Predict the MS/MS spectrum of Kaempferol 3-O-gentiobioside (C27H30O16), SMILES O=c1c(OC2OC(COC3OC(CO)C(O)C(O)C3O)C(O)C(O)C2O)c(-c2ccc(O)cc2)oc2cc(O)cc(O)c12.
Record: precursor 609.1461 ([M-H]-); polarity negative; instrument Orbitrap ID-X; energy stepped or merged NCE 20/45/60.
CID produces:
151.0030  2, 163.0029  3, 213.0547  2, 227.0341  12, 229.0496  13, 241.0498  2, 255.0289  29, 256.0369  4, 257.0447  9, 284.0322  53, 285.0401  100, 609.1457  9
